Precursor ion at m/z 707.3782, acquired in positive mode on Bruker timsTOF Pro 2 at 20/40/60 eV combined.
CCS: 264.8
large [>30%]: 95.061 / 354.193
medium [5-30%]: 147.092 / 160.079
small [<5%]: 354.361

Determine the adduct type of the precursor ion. [2M+H]+
Which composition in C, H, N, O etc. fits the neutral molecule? C19H23N5O2
Interpreted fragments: 354.193 C19H24N5O2+, 147.092 C9H11N2+, 95.061 C5H7N2+
Annotated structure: Cn1cc(CNC(=O)C2CCC(=O)N(C3CC3)C2c2ccncc2)cn1
